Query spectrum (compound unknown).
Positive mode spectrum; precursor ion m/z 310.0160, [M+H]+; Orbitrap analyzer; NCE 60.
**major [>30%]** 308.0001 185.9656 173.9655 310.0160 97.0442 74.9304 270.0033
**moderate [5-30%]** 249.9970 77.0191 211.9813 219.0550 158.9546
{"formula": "C10H11BrF3N3", "smiles": "FC(F)(F)C1CCN(c2ncc(Br)cn2)CC1"}
